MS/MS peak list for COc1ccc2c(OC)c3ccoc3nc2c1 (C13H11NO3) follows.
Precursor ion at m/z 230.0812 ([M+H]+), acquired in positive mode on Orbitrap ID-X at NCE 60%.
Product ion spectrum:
(215.058, 1000),(159.068, 661),(186.055, 300),(187.063, 264),(158.060, 251),(172.039, 154),(144.044, 122),(129.057, 95),(200.034, 88),(191.057, 80),(130.065, 76),(230.081, 72),(157.052, 61),(214.050, 50),(116.049, 26),(185.047, 25)
